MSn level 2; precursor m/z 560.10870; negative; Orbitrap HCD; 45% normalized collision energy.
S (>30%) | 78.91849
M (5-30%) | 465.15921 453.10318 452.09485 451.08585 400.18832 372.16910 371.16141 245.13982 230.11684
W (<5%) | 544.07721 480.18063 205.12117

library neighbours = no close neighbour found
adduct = [M-H]-
formula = C23H28BrN7O3S
smiles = C1CN(C)CCN1c1ccc(Nc2ncc(Br)c(Nc3ccccc3S(=O)(=O)NC)n2)c(OC)c1
name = ALK inhibitor 1
